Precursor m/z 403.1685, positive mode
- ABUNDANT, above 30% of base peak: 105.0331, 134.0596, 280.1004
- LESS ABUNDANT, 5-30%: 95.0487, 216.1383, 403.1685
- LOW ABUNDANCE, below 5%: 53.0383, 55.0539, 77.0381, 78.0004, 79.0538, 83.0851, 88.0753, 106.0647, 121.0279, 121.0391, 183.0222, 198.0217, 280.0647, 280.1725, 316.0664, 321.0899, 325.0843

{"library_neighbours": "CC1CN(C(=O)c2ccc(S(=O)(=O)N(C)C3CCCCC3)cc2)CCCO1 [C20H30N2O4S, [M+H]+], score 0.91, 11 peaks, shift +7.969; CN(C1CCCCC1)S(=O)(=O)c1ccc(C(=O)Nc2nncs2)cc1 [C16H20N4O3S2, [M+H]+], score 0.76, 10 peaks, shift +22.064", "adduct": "[M+H]+", "formula": "C21H26N2O4S", "fragments": "280.1004 C14H18NO3S+, 198.0217 C8H8NO3S+, 134.0596 C8H8NO+, 105.0331 C7H5O+, 95.0487 C6H7O+", "rdbe": "10", "smiles": "COc1ccccc1NC(=O)c1ccc(S(=O)(=O)N(C)C2CCCCC2)cc1", "instrument": "Orbitrap ID-X", "collision_energy": "stepped or merged NCE 20/30/60"}
